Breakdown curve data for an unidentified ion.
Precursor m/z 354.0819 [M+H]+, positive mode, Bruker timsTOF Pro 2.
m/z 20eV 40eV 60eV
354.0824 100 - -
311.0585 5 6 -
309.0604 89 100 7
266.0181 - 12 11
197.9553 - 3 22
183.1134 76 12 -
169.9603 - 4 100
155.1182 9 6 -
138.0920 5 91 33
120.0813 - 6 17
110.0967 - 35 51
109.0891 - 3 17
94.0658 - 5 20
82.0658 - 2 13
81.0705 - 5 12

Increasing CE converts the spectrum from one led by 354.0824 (C15H21BrN3O2+) to one led by 169.9603 (C6H5BrN+).
Q: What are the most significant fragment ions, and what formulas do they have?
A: 309.0604 C14H18BrN2O+, 266.0181 C12H13BrNO+, 197.9553 C7H5BrNO+, 183.1134 C9H15N2O2+, 169.9603 C6H5BrN+, 138.0920 C8H12NO+, 120.0813 C8H10N+, 110.0967 C7H12N+
Q: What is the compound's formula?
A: C15H20BrN3O2
Q: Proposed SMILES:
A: CC(C(N)=O)N1CCC(C(=O)Nc2ccc(Br)cc2)CC1
Q: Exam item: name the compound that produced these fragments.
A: N-(4-bromophenyl)-1-(1-carbamoylethyl)piperidine-4-carboxamide
